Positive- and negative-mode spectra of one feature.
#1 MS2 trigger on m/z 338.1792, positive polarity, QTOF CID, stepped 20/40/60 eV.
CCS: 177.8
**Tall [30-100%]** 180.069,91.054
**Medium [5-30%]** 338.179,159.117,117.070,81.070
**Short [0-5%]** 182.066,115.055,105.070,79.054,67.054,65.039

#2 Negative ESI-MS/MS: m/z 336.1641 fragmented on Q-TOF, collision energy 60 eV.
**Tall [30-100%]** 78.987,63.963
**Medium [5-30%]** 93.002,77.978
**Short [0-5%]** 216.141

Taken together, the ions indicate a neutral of 337.1719 from 338.1792 as [M+H]+; 337.1714 from 336.1641 as [M-H]-.
1. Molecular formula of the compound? C18H27NO3S
2. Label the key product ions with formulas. from the [M+H]+ precursor, 180.069 C6H14NO3S+, 159.117 C12H15+, 117.070 C9H9+, 91.054 C7H7+, 81.070 C6H9+
3. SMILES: CC(C)CS(=O)(=O)CC(=O)NC1CCCC1Cc1ccccc1
